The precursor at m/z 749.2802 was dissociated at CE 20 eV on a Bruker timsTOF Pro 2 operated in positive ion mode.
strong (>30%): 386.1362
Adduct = [2M+Na]+
Formula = C22H21NO4
Fragments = 386.1362 C22H21NNaO4+
